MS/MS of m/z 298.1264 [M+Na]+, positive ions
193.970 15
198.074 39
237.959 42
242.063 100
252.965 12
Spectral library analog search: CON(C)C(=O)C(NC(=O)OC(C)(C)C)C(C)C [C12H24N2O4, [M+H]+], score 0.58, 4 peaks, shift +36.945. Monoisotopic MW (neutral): 275.1369. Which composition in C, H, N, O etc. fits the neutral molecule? C12H21NO6. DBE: 3. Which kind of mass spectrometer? Orbitrap ID-X. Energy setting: 20% (normalized).
